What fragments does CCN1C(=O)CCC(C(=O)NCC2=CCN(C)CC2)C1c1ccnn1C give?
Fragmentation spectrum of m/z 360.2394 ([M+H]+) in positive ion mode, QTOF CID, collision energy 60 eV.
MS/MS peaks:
189.0662|13 = C10H9N2O2+
163.0869|25 = C9H11N2O+
161.0709|28 = C9H9N2O+
147.0557|100 = C8H7N2O+
135.0922|31 = C8H11N2+
133.0762|23 = C8H9N2+
126.0914|11 = C7H12NO+
121.0764|84 = C7H9N2+
110.0968|23 = C7H12N+
108.0809|9 = C7H10N+
95.0725|13 = C6H9N+
95.0604|17 = C5H7N2+
94.0651|32 = C6H8N+
92.0497|11 = C6H6N+
83.0602|11 = C4H7N2+
80.0494|14 = C5H6N+
CCS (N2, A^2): 180.6
